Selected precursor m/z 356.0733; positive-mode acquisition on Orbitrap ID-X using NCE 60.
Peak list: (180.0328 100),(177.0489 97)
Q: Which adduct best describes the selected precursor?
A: [M+H]+
Q: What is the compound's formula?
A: C17H14ClN5S
Q: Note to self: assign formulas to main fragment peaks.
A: 180.0328 C8H7ClN3+; 177.0489 C9H9N2S+
Q: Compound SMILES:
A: N#Cc1cnc(N2CCN(c3nc4ccccc4s3)CC2)c(Cl)c1
Q: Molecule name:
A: 6-[4-(1,3-benzothiazol-2-yl)piperazin-1-yl]-5-chloropyridine-3-carbonitrile
